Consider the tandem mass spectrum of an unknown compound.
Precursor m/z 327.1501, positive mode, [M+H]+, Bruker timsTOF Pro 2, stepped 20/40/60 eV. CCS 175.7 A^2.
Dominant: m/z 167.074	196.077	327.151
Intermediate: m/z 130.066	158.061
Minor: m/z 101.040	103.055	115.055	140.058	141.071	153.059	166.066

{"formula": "C22H18N2O", "smiles": "c1ccc(C(=O)N(C)c2cccc(C#C)c2)c(C)c1-c1ccccn1"}
